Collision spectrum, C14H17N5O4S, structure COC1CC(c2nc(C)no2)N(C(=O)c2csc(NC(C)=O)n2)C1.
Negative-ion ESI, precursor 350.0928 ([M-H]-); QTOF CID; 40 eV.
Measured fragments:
(83.024, 16) C3H3N2O-
(91.029, 14) C5H3N2-
(96.985, 8) C3HN2S-
(99.001, 11) C3H3N2S-
(107.024, 7) C5H3N2O-
(123.997, 6) C4H2N3S-
(137.018, 18) C6H5N2S-
(141.013, 41) C5H5N2OS-
(142.007, 7) C4H4N3OS-
(149.017, 10) C7H5N2S-
(158.037, 7) C8H4N3O-
(165.013, 10) C7H5N2OS-
(166.008, 11) C6H4N3OS-
(169.044, 13) C7H9N2OS-
(192.024, 100) C8H6N3OS-
(197.039, 80) C8H9N2O2S-
(217.019, 6) C9H5N4OS-
(224.050, 7) C9H10N3O2S-
(234.034, 46) C10H8N3O2S-
(266.060, 8) C11H12N3O3S-
